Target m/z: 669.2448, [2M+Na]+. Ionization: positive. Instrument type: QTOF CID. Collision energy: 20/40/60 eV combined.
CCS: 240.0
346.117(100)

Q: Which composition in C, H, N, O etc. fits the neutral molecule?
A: C18H17N3O3
Q: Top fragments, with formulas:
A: 346.117 C18H17N3NaO3+
